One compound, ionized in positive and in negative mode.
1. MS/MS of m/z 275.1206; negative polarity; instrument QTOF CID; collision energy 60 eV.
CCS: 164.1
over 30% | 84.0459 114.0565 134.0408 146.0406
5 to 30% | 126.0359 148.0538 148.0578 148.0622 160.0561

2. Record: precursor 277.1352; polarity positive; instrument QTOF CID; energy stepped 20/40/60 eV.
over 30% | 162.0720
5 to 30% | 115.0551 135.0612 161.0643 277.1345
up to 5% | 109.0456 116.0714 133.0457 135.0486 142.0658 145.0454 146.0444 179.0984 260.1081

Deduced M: 276.1279 from 275.1206 as [M-H]-; 276.1279 from 277.1352 as [M+H]+.
Question: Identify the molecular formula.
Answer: C15H17FN2O2
Question: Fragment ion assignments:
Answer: from the [M+H]+ precursor, 162.0720 C10H9FN+; 161.0643 C10H8FN+; 145.0454 C10H6F+; 133.0457 C9H6F+; 109.0456 C7H6F+
Question: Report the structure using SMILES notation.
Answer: O=C(NCCc1c[nH]c2cc(F)ccc12)C1CCOC1
Question: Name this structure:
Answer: N-[2-(6-fluoro-1H-indol-3-yl)ethyl]oxolane-3-carboxamide
